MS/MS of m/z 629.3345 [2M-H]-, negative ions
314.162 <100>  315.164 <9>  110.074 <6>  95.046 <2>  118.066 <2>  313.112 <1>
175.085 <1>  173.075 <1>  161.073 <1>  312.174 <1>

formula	C16H21N5O2
fragments	314.162 C16H20N5O2-; 110.074 C5H8N3-
smiles	CNC(=O)c1cccc(NCC(=O)Nc2cc(C)nn2C)c1C
instrument	Bruker timsTOF Pro 2
collision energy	20/40/60 eV combined
ccs	249.8
